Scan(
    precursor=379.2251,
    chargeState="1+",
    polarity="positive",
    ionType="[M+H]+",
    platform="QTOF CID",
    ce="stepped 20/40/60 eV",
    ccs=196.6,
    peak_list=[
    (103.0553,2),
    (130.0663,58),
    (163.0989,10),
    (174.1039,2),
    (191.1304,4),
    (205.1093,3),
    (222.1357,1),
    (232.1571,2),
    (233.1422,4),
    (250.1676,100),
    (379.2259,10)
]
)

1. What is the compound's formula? C21H26N6O
2. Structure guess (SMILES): CNC(=O)c1nc(C)c(C)c(N2CCC(NCc3ccc4[nH]ccc4c3)C2)n1
